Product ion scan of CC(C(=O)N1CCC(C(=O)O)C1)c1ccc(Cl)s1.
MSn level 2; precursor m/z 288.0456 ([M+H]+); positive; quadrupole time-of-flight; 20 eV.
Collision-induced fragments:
mz,intensity,formula
70.065,30,C4H8N+
98.060,247,C5H8NO+
116.071,999,C5H10NO2+
142.051,45,C6H8NO3+
144.988,854,C6H6ClS+
270.037,41,C12H13ClNO2S+
288.046,693,C12H15ClNO3S+
Ion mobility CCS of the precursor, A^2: 160.7
